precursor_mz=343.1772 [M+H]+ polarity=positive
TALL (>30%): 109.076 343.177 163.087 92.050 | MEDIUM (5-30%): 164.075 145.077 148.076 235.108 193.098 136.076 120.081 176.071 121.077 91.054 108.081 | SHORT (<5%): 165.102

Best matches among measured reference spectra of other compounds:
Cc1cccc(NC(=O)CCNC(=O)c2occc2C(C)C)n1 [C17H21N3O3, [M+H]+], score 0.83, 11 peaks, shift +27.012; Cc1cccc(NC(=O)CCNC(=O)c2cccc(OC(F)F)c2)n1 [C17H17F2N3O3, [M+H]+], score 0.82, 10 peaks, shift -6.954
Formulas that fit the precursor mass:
C11H22N10OS (+0.1 ppm), C18H22N4O3 (+2.1 ppm), C12H23N8O2P (+5.2 ppm), C13H28F2N4S2 (-7.1 ppm), C12H27ClN4O5 (+8.6 ppm); 47 CHNOPSFCl formulas within 10 ppm
What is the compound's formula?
C18H22N4O3
Which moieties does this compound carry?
amide; pyridine
Name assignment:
3-({4H,5H,6H,7H,8H-cyclohepta[d][1,2]oxazol-3-yl}formamido)-N-(6-methylpyridin-2-yl)propanamide
What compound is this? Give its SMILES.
Cc1cccc(NC(=O)CCNC(=O)c2noc3c2CCCCC3)n1
Instrument:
Bruker timsTOF Pro 2
Collision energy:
20/40/60 eV combined
Collision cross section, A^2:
186.3
